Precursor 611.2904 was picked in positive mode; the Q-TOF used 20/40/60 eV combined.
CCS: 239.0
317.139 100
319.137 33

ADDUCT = [2M+Na]+
NEUTRAL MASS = 294.1499
FORMULA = C16H23ClN2O
PRECURSOR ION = C32H46Cl2N4NaO2+
FRAGMENTS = 317.139 C16H23ClN2NaO+
